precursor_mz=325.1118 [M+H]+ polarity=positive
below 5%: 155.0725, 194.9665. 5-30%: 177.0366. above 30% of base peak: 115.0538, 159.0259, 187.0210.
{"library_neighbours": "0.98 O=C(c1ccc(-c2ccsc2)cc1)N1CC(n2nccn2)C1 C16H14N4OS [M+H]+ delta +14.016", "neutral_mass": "324.1045", "formula": "C17H16N4OS", "precursor_ion": "C17H17N4OS+", "fragments": "187.0210 C11H7OS+; 159.0259 C10H7S+", "groups": "amide; benzene ring; pyrrolidine; thiophene", "smiles": "C1(n2ccnn2)CCN(C(=O)c2ccc(-c3ccsc3)cc2)C1", "instrument": "Orbitrap ID-X", "collision_energy": "NCE 60%"}
